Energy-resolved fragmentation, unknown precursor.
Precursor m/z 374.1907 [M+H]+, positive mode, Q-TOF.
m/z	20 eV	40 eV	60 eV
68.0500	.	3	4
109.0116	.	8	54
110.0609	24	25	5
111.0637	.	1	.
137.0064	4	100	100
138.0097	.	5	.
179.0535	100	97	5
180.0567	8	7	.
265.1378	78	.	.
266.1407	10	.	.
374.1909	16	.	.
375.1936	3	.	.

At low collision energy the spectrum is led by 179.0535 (C10H11OS+); at high energy, 137.0064 (C7H5OS+) takes over.
- Major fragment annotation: 265.1378 C14H21N2OS+, 179.0535 C10H11OS+, 137.0064 C7H5OS+, 110.0609 C6H8NO+, 109.0116 C6H5S+
- Neutral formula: C20H27N3O2S
- Can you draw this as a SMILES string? Cc1noc(C)c1CN1CCN(C(=O)c2ccc(SC(C)C)cc2)CC1
- Proposed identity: 1-[(3,5-dimethyl-1,2-oxazol-4-yl)methyl]-4-[4-(propan-2-ylsulfanyl)benzoyl]piperazine
